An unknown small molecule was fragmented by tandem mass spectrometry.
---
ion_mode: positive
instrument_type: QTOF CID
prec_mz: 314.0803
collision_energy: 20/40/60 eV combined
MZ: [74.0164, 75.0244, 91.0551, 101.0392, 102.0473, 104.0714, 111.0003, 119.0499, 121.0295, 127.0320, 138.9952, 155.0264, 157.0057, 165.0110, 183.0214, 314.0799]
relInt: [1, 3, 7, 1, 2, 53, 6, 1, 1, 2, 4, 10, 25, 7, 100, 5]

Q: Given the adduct [M+H]+, what is the neutral mass? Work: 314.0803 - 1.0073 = 313.0730 Da.
Neutral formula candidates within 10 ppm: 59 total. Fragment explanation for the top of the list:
C10H9F2N7O3 -1.5 ppm, 100%
C11H13FN5O3P -3.1 ppm, 100%
C12H13ClFN5O2 -3.7 ppm, 100%
C14H16ClNO5 +4.2 ppm, 98%
C13H17ClN3O2P -5.3 ppm, 98%
Product-ion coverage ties C14H16ClNO5 with C10H9F2N7O3; formula assigned as C14H16ClNO5 (+4.2 ppm, RDBE 7).
Annotated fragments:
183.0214 C9H8ClO2+, loss of C5H9NO3
157.0057 C7H6ClO2+, loss of C7H11NO3
155.0264 C8H8ClO+, loss of C6H9NO4
104.0714 C4H10NO2+, loss of C10H7ClO3
91.0551 C7H7+, loss of C7H10ClNO5; benzyl/tropylium
Product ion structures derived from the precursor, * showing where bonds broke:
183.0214 *Cc1cc(Cl)c2c(c1)OCCO2
104.0714 *N(CC)CC(=O)O
Identified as 2-[2-(8-chloro-2,3-dihydro-1,4-benzodioxin-6-yl)-N-ethylacetamido]acetic acid (C14H16ClNO5); SMILES: CCN(CC(=O)O)C(=O)Cc1cc(Cl)c2c(c1)OCCO2
